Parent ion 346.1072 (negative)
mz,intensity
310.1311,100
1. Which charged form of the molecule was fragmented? [M+Cl]-
2. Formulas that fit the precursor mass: C16H17N5O2 (-1.4 ppm), C8H19ClFN9O (-2.3 ppm), C11H17F4N5O (+2.8 ppm), C11H20F3N5S (-4.3 ppm), C10H23Cl2N7 (-4.5 ppm); 13 CHNOPSFCl formulas within 5 ppm
3. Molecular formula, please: C16H17N5O2
4. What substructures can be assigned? amide, benzene ring, pyrazole, pyrimidine
5. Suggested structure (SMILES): Cn1cc(NC(=O)CCCc2nc(=O)c3ccccc3[nH]2)cn1
6. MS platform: Orbitrap ID-X
7. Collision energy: 20% (normalized)
